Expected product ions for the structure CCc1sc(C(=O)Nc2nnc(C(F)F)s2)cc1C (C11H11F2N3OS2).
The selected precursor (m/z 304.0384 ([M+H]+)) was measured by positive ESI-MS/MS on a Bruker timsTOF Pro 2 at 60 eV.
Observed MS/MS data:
+++, > 30 %: 91.0547 110.0187 138.0138 153.0371 [C8H9OS+]
++, 5–30 %: 79.0547 81.0705 84.0034 92.0620 97.0110 [C5H5S+] 109.0109 [C6H5S+] 125.0423 [C7H9S+]
+, ≤ 5 %: 77.0394
CCS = 241.2
